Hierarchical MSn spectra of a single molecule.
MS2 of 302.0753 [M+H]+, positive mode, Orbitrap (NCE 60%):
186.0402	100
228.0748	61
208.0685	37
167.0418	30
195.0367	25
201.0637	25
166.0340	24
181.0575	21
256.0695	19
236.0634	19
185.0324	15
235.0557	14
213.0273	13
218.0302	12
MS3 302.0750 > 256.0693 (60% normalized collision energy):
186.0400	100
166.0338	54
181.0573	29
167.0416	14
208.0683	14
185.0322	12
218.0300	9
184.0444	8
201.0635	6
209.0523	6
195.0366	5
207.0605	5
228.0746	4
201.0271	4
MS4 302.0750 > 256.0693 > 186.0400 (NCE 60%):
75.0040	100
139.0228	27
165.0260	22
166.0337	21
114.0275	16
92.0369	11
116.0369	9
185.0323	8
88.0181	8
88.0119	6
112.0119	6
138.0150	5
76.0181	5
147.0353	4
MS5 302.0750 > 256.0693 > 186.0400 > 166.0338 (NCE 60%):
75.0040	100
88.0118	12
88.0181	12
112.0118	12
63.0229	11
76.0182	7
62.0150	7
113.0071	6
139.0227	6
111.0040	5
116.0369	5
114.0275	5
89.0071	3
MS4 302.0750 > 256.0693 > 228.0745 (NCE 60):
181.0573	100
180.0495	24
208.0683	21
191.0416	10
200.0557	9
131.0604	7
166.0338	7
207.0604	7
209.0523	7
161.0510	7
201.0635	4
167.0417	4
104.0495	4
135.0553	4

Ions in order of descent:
C12H11F3N3O3+ -(CH2O2)-> C11H9F3N3O+ -(C3H4NO)-> C8H5F3N2+ -(FH)-> C8H4F2N2+
C12H11F3N3O3+ -(CH2O2)-> C11H9F3N3O+ -(CO)-> C10H9F3N3+
formula: C12H10F3N3O3
smiles: CC(NC(=O)c1ccn2cc(C(F)(F)F)nc2c1)C(=O)O
